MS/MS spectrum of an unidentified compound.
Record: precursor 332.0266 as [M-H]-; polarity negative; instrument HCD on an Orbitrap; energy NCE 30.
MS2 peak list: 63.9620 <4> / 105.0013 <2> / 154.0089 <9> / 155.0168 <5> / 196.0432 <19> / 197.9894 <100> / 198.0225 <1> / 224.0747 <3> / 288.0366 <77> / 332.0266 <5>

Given [M-H]-, one obtains M = 332.0266 + 1.0073 = 333.0339 Da.
For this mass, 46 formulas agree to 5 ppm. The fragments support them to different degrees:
C12H15NO6S2 -0.6 ppm, 100%
C10H9F2N5O4S -1.4 ppm, 100%
C11H13FN3O4PS -2.9 ppm, 100%
Rather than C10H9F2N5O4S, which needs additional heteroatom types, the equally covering C12H15NO6S2 is selected (-0.6 ppm, RDBE 6).
Formulas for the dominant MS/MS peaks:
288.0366 C11H14NO4S2-, loss of carbon dioxide (CO2)
197.9894 C4H8NO4S2-, loss of C8H6O2
196.0432 C9H10NO2S-, loss of C3H4O4S
155.0168 C7H7O2S-, loss of C5H7NO4S
154.0089 C7H6O2S-, loss of C5H8NO4S
63.9620 O2S-, loss of C12H14NO4S
It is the C12H15NO6S2 compound drawn as Cc1cc(C(=O)O)ccc1S(=O)(=O)N1CCS(=O)(=O)CC1.
